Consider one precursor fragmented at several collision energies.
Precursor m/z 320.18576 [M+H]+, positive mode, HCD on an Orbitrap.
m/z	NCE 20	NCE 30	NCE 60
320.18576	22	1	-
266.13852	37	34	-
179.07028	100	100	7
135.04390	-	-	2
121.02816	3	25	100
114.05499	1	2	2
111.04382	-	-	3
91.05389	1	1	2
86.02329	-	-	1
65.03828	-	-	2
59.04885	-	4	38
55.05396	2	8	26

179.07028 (C10H11O3+) rules the low-energy spectrum, and 121.02816 (C7H5O2+) rules the high-energy one.
{"formula": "C18H25NO4", "smiles": "O=C(c1ccc(OCCOC)cc1)N1CCC(OCC2CC2)C1"}
